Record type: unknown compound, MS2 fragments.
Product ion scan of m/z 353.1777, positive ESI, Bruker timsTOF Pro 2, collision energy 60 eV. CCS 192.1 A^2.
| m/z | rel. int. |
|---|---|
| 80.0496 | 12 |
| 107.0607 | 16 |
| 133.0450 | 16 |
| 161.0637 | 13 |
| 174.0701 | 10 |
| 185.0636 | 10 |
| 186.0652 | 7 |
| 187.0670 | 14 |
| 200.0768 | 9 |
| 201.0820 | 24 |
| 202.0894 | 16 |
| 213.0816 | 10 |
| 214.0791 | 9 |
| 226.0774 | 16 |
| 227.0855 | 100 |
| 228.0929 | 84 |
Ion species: [M+H]+
Which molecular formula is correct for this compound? C20H21FN4O
Which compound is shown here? N-(cyclohex-3-en-1-yl)-3-(3-fluorophenyl)-5H,6H,7H,8H-pyrido[4,3-c]pyridazine-6-carboxamide
Structure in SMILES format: C1C=CCCC1NC(=O)N1CCc2nnc(-c3cccc(F)c3)cc2C1
